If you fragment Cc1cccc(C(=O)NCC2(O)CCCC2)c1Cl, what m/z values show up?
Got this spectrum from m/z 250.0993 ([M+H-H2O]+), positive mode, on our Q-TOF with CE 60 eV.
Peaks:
mid-size peaks (5-30%) | 79.0554 81.0708 91.0542 153.0111
big peaks (30-100%) | 89.0393 99.0003 125.0159
